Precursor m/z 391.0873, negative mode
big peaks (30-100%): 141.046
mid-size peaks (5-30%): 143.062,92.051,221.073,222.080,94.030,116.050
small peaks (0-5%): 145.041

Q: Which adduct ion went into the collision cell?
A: [M-H]-
Q: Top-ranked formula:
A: C20H16N4O3S
Q: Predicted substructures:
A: aniline nitrogen; sulfonamide; benzene ring; pyridine; pyrazole
Q: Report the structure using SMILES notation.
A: O=S(=O)(Nc1ccc(Oc2ccccn2)cc1)c1cnn(-c2ccccc2)c1
Q: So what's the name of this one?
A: 1-phenyl-N-[4-(pyridin-2-yloxy)phenyl]-1H-pyrazole-4-sulfonamide
Q: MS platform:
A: Bruker timsTOF Pro 2
Q: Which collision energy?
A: 60 eV
Q: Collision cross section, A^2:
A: 196.5
